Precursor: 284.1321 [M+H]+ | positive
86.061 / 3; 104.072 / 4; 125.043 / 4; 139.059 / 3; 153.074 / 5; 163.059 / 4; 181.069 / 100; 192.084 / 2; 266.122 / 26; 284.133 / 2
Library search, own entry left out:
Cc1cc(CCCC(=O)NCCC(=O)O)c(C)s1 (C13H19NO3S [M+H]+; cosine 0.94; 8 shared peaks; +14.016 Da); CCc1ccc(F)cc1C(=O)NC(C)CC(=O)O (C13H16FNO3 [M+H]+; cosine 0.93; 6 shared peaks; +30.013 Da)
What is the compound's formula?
C14H21NO3S
Key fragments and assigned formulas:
266.122 C14H20NO2S+; 181.069 C10H13OS+; 163.059 C10H11S+; 153.074 C9H13S+; 139.059 C8H11S+; 125.043 C7H9S+; 104.072 C4H10NO2+
Detected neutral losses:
H2O (water) to 266.122
Identify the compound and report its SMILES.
Cc1cc(CCCC(=O)NCC(C)C(=O)O)c(C)s1
Instrument:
Bruker timsTOF Pro 2
Which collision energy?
20 eV
CCS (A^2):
161.8
